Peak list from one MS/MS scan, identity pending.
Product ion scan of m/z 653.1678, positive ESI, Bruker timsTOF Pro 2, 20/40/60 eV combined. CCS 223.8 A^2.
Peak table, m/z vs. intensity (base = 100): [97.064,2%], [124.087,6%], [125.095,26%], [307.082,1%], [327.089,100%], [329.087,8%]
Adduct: [2M+H]+
Neutral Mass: 326.0813
Precursor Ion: C28H27F6N8S2+
Fragments: 327.089 C14H14F3N4S+; 124.087 C6H10N3+
Formula: C14H13F3N4S
Rdbe: 9
Groups: nitrile; thioether; benzene ring; trifluoromethyl
Smiles: CCn1c(C)nnc1CSc1ccc(C#N)c(C(F)(F)F)c1
